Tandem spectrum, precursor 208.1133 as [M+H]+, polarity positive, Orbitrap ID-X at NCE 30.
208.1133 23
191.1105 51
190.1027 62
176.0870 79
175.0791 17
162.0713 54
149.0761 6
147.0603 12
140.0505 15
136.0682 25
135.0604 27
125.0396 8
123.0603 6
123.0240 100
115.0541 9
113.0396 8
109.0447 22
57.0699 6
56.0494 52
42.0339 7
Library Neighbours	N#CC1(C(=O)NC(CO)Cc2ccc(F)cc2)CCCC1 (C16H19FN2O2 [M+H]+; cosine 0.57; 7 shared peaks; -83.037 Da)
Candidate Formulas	C12H14FNO (+0.4 ppm)
Formula	C12H14FNO
Fragments	190.1027 C12H13FN+; 176.0870 C11H11FN+; 162.0713 C10H9FN+
Smiles	CCC(=NO)C(C)=Cc1ccc(F)cc1
